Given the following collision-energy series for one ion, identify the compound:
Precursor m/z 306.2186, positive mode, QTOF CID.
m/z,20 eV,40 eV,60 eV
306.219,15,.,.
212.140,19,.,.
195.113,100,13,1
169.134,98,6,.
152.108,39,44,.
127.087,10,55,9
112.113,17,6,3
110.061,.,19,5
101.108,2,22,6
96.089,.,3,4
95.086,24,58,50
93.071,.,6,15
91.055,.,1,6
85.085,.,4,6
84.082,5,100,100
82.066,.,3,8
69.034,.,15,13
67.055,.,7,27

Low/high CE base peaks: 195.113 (C10H15N2O2+) / 84.082 (C5H10N+).
Question: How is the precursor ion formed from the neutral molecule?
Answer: [M+H]+
Question: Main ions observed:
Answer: 212.140 C10H18N3O2+, 195.113 C10H15N2O2+, 169.134 C9H17N2O+, 152.108 C9H14NO+, 127.087 C6H11N2O+, 112.113 C7H14N+, 110.061 C6H8NO+, 101.108 C5H13N2+
Question: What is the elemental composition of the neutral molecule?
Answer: C17H27N3O2
Question: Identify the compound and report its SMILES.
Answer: C1(C(=O)N2CCC(NC(=O)NCC3=CCCCC3)CC2)CC1
